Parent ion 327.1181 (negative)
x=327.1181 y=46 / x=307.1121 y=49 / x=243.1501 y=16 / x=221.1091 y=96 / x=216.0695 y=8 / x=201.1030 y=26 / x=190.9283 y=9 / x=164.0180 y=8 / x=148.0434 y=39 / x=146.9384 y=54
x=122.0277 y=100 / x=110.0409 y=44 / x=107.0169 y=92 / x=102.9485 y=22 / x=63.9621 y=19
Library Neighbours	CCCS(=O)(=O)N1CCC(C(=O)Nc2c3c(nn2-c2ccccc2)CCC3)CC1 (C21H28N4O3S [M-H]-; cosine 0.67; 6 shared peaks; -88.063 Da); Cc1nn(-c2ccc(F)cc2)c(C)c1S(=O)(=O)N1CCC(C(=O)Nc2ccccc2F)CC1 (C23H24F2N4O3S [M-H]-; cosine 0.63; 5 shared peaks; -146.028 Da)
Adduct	[M-H]-
Formula	C15H21FN2O3S
Fragments	307.1121 C15H19N2O3S-; 221.1091 C12H14FN2O-; 122.0277 C3H8NO2S-; 110.0409 C6H5FN-; 107.0169 C3H7O2S-
Neutral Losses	FH (hydrogen fluoride) to 307.1121
Rdbe	6
Smiles	CCCS(=O)(=O)N1CCC(C(=O)Nc2ccccc2F)CC1
Instrument	Orbitrap ID-X
Collision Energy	30% (normalized)
